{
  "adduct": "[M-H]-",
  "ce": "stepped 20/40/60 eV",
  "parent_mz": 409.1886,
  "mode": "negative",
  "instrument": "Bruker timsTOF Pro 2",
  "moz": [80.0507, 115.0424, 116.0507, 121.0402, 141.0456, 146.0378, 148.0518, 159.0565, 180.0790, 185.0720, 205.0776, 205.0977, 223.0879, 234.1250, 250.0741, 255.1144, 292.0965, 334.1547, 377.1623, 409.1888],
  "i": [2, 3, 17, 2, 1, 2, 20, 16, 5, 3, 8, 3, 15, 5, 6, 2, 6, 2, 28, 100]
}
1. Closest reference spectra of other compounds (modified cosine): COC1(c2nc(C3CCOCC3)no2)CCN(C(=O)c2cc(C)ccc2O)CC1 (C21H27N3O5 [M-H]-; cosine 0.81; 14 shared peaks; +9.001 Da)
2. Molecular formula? C22H26N4O4
3. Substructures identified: amide, methoxy, benzene ring, indole, piperidine
4. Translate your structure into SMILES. COC1(c2nc(C3CCOCC3)no2)CCN(C(=O)c2cc3ccccc3[nH]2)CC1
